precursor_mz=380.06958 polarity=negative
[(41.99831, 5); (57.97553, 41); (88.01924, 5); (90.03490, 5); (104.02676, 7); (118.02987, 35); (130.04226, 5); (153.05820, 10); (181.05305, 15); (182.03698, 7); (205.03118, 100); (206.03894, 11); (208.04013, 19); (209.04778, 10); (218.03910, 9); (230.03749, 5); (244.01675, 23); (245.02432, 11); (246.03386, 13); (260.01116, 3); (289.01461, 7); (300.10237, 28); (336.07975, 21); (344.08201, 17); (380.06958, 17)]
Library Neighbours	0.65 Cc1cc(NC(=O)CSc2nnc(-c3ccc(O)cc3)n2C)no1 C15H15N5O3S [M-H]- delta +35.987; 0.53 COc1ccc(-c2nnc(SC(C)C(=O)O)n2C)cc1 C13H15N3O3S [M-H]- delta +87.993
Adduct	[M-H]-
Formula	C21H16ClNO4
Rdbe	14
Smiles	O=C(Nc1ccc(Cl)c(C(=O)O)c1)c1ccc(OCc2ccccc2)cc1
Instrument	Orbitrap ID-X, MSn scans merged into one pseudo-MS2
Collision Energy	NCE 20/30/40/60 merged
